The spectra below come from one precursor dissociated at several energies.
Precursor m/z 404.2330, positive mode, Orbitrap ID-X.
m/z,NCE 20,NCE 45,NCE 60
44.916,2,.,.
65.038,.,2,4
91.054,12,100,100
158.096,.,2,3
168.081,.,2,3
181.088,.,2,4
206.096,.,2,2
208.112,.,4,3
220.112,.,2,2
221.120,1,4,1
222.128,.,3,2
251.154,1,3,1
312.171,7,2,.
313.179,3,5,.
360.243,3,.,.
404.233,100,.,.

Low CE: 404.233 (C25H30N3O2+) most intense. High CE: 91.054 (C7H7+) most intense.
Adduct: [M+H]+
Fragments: 91.054 C7H7+
Formula: C25H29N3O2
Smiles: CN1CC(CNC(=O)OCc2ccccc2)CC2c3cccc4c3c(cn4C)CC21
Name: metergoline
